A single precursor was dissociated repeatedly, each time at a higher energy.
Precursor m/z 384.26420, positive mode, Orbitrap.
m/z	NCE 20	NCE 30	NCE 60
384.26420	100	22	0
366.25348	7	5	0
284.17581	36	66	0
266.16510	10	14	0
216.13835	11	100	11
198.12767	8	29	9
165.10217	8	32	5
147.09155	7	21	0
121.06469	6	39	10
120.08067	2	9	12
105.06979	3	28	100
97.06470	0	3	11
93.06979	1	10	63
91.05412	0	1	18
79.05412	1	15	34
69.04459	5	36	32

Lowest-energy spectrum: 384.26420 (C23H34N3O2+) on top. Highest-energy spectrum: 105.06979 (C8H9+) on top.
1. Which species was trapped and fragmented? [M+H]+
2. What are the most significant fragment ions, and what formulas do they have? 284.17581 C17H22N3O+, 266.16510 C17H20N3+, 216.13835 C14H18NO+, 198.12767 C14H16N+, 165.10217 C9H13N2O+, 147.09155 C9H11N2+, 121.06469 C8H9O+, 120.08067 C8H10N+
3. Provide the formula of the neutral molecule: C23H33N3O2
4. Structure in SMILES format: OC1CC(Cn2cccn2)CC1NCc1ccccc1COC1CCCCC1
